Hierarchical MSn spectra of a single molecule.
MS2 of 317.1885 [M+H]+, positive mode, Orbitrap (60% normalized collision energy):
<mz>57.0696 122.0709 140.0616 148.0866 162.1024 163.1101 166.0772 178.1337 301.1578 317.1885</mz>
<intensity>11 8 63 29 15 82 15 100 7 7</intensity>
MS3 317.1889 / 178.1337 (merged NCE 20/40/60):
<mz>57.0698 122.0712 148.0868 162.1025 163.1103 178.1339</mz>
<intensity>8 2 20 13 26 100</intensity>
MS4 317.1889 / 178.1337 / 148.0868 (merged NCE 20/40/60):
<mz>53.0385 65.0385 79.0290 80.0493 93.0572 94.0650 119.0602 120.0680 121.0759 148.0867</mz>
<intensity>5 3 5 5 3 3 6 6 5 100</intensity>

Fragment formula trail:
C16H22FN6+, minus C6H6FN3 gives C10H16N3+, minus C2H6 gives C8H10N3+
{"formula": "C16H21FN6", "smiles": "CC(C)(C)c1ccc(N2CCN(c3ncc(F)cn3)CC2)nn1"}
